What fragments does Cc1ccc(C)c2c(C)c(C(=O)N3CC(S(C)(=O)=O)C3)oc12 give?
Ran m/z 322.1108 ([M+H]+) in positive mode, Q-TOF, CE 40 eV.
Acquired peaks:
│ mz │ Int. [%] │ Annotation │
│ 187.076 │ 100 │ C12H11O2+ │
│ 131.087 │ 19 │ C10H11+ │
│ 91.055 │ 6 │  │
│ 116.063 │ 5 │ C9H8+ │
│ 159.081 │ 3 │ C11H11O+ │
│ 129.071 │ 3 │ C10H9+ │
│ 115.055 │ 2 │ C9H7+ │
Collision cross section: 175.6
